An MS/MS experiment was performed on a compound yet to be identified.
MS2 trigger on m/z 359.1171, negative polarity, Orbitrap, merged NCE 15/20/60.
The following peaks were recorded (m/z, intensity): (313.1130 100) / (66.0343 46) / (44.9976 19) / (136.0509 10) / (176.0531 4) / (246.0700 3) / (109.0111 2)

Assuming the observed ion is [M+HCOO]-, M is 359.1171 - 44.9982 = 314.1189 Da.
5 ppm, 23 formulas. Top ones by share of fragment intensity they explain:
C16H18N4OS -3.9 ppm, 100%
C10H17F3N4O4 -4.1 ppm, 93%
C8H20ClFN8S -4.8 ppm, 95%
C17H24Cl2O -4.9 ppm, 65%
In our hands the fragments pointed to C16H18N4OS: -3.9 ppm, RDBE 10.
Fragment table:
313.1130 C16H17N4OS-, loss of formic acid from the adduct (CH2O2)
246.0700 C12H12N3OS-, loss of C5H7NO2
176.0531 C10H10NS-, loss of C7H9N3O3
136.0509 C6H6N3O-, loss of C11H13NO2S
66.0343 C4H4N-, loss of C13H15N3O3S
Likely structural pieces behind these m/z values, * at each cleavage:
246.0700 *C(CC(=O)Nc1c(C)n[nH]c1C)c1ccsc1
176.0531 *CC(c1ccsc1)n1cccc1
136.0509 *C(=O)Nc1c(C)n[nH]c1C
66.0343 *n1cccc1
Answer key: EiM08-39301 (C16H18N4OS); SMILES Cc1n[nH]c(C)c1NC(=O)CC(c1ccsc1)n1cccc1
